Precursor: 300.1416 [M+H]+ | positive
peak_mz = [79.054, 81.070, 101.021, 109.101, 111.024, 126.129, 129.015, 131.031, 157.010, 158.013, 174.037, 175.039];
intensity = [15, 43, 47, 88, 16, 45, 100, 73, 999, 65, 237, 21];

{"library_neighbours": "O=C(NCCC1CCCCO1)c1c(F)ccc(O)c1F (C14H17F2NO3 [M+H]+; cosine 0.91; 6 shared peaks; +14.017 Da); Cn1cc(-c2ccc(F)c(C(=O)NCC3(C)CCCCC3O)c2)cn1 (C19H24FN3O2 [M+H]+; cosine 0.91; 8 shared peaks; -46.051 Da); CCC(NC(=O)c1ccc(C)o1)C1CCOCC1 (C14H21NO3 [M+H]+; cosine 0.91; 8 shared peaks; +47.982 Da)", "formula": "C15H19F2NO3", "groups": "amide; phenol; alcohol; benzene ring; aryl fluoride", "smiles": "O=C(NC1CCCCCC1CO)c1cc(F)c(O)c(F)c1", "instrument": "Bruker timsTOF Pro 2", "collision_energy": "40 eV", "ccs": "168.8"}
